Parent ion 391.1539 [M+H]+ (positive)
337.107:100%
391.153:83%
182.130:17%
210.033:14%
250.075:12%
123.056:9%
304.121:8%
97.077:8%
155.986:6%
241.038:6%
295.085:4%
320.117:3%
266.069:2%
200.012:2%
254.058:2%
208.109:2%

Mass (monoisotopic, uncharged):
390.1459
Which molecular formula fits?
C19H23ClN4O3
Which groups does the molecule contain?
amide; pyridine; morpholine; pyrazole; aryl chloride
Propose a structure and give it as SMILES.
CCn1cc(C2CN(C(=O)c3cnc(OCC4CC4)c(Cl)c3)CCO2)cn1
Instrument:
Bruker timsTOF Pro 2
Which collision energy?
20 eV
CCS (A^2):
204.5
